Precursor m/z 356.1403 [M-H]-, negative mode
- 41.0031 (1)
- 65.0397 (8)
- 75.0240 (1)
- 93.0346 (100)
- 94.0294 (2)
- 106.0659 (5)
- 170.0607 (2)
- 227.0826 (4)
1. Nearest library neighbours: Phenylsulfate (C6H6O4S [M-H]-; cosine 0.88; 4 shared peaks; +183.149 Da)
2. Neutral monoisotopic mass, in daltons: 357.1477
3. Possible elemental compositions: C22H19N3O2 (-0.4 ppm), C7H20F5N9S (-1.9 ppm), C15H19N9S (-2.3 ppm), C10H22F2N7O3P (-3.9 ppm); 34 CHNOPSFCl formulas within 5 ppm
4. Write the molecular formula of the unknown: C22H19N3O2
5. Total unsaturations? 15
6. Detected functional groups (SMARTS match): amide, benzene ring, pyridine, indole
7. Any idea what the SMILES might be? CN(Cc1cc2ccccc2[nH]1)C(=O)c1cnccc1Oc1ccccc1
8. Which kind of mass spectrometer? Orbitrap ID-X, MSn scans merged into one pseudo-MS2
9. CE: merged NCE 15/20/40/60
